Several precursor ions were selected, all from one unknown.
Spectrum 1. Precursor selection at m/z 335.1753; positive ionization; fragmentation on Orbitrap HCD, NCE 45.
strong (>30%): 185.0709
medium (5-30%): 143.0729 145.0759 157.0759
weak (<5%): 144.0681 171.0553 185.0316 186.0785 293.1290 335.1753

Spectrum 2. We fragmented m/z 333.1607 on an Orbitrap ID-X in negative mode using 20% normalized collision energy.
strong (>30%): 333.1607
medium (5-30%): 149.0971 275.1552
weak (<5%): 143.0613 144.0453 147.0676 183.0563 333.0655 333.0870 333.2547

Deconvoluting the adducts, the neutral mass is 334.1680 from 335.1753 as [M+H]+, 334.1680 from 333.1607 as [M-H]-.
Question: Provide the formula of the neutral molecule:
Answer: C21H22N2O2
Question: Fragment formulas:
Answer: from the [M-H]- precursor, 275.1552 C19H19N2-, 149.0971 C10H13O-, 144.0453 C9H6NO-
Question: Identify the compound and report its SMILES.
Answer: Cc1ccc(C(C)C)c(OCC(=O)Nc2cccc3ncccc23)c1
Question: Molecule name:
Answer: 2-(2-isopropyl-5-methylphenoxy)-N-(5-quinolinyl)acetamide
